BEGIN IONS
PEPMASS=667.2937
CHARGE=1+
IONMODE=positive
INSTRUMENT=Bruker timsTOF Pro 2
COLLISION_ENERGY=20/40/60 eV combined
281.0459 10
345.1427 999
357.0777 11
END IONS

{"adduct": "[2M+Na]+", "formula": "C16H22N2O5", "fragments": "345.1427 C16H22N2NaO5+"}
